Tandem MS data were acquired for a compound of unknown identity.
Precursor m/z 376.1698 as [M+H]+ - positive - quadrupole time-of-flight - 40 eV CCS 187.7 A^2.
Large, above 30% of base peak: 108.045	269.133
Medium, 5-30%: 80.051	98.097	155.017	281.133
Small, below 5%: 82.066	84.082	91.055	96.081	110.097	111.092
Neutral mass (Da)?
375.1617
Any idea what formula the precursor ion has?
C19H26N3O3S+
Interpreted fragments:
281.133 C14H21N2O2S+, 269.133 C13H21N2O2S+, 155.017 C7H7O2S+, 111.092 C6H11N2+, 108.045 C6H6NO+, 98.097 C6H12N+, 80.051 C5H6N+
Which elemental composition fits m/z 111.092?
C6H11N2+
For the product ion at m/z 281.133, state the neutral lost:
C5H5NO
What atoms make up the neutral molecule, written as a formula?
C19H25N3O3S
Rings/DBs:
9
Notes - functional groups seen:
tertiary amine; sulfonamide; benzene ring; pyridine; piperidine
Molecular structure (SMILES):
Cc1ccc(S(=O)(=O)NCC2CCCN(Cc3ncccc3O)C2)cc1
